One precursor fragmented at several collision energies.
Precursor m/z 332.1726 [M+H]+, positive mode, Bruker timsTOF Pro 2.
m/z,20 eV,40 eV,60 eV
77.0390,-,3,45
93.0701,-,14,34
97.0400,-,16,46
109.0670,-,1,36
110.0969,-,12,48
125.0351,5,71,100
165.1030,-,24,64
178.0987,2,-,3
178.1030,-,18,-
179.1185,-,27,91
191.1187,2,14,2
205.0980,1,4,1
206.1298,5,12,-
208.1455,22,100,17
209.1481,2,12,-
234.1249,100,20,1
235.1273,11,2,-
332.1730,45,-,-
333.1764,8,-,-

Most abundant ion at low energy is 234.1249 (C12H16N3O2+); at high energy it is 125.0351 (C5H5N2O2+).
FRAGMENTS	234.1249 C12H16N3O2+; 208.1455 C11H18N3O+; 206.1298 C11H16N3O+; 191.1187 C11H15N2O+; 179.1185 C10H15N2O+; 165.1030 C9H13N2O+; 125.0351 C5H5N2O2+; 110.0969 C7H12N+
FORMULA	C16H21N5O3
SMILES	n1nc(CC)oc1C12CCCC1CN(C(=O)c1c[nH]c(=O)n1C)C2
